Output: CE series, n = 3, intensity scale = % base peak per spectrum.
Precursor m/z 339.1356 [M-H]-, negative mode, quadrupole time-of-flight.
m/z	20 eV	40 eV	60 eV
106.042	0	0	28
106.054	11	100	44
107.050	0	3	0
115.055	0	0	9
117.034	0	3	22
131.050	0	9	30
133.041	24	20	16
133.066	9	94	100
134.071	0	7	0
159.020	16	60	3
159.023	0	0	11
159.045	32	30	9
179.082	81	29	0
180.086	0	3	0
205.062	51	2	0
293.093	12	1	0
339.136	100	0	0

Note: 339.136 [C19H19N2O4-] is the top peak at low CE, replaced by 133.066 [C9H9O-] once the energy is high.
What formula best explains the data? C19H20N2O4. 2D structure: CCOC(=O)Nc1ccc(NC(=O)C2CCOc3ccccc32)cc1.
